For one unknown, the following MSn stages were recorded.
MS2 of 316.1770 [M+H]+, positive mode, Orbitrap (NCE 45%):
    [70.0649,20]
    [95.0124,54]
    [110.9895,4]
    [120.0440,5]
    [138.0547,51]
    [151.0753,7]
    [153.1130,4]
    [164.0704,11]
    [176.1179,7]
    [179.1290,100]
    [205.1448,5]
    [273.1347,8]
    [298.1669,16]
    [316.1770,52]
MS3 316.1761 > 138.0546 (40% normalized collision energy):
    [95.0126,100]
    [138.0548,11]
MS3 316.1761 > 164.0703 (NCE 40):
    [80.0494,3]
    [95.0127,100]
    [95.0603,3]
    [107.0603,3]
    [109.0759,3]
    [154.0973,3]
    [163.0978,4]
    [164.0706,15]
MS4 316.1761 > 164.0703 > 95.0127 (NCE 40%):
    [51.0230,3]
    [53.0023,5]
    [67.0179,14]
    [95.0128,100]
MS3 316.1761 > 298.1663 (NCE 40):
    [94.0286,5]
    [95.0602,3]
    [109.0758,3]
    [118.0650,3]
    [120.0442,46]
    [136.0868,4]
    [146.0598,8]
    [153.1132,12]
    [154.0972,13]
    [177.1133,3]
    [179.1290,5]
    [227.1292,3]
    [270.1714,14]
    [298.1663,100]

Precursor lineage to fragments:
C16H22N5O2+ -(C9H14N4)-> C7H8NO2+
C16H22N5O2+ -(C7H12N4)-> C9H10NO2+ -(C4H7N)-> C5H3O2+
C16H22N5O2+ -(H2O)-> C16H20N5O+
{"formula": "C16H21N5O2", "smiles": "Cc1cc(N(C)C)nc(N2CCN(C(=O)c3ccco3)CC2)n1"}
